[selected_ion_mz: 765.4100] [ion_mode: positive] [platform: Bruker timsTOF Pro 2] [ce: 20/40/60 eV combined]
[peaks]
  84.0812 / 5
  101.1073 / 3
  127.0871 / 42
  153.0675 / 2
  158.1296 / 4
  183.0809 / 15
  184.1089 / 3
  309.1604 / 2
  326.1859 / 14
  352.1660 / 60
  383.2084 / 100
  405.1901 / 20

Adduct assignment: [2M+H]+. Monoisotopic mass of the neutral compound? 382.2005. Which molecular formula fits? C21H26N4O3. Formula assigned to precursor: C42H53N8O6+. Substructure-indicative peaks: 84.0812 = tetrahydropyridinium (piperidine type). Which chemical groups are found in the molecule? urea; benzene ring; piperidine. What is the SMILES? CNC(=O)NC1CCN(C(=O)NCc2cccc(Oc3ccccc3)c2)CC1.
